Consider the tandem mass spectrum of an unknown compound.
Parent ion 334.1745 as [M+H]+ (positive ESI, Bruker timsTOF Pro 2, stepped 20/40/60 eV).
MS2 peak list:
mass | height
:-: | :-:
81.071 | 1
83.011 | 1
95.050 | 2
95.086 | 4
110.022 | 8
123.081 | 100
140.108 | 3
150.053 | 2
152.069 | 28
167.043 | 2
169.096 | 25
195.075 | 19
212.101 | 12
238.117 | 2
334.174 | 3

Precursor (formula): C15H23F3N3O2+. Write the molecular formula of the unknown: C15H22F3N3O2. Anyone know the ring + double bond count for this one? 5. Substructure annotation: tertiary amine, urea, pyrrolidine, furan, trifluoromethyl. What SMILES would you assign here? Cc1cc(C(C)NC(=O)NC2CCN(CC(F)(F)F)C2)c(C)o1.
